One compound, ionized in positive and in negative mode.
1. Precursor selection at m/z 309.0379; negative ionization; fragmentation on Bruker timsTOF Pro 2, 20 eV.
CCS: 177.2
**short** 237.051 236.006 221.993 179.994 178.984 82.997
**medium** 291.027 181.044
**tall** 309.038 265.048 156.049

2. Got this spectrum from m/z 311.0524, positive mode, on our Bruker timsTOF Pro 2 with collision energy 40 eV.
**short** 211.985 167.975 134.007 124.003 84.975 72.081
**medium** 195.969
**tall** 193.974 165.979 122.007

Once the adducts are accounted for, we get 310.0452 from 309.0379 as [M-H]-; 310.0451 from 311.0524 as [M+H]+.
{"formula": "C13H14N2O3S2", "fragments": "from the [M+H]+ precursor, 193.974 C8H4NOS2+; 165.979 C7H4NS2+", "smiles": "CCCN(CC(=O)O)C(=O)c1csc(-c2cccs2)n1", "name": "2-{N-propyl-1-[2-(thiophen-2-yl)-1,3-thiazol-4-yl]formamido}acetic acid"}
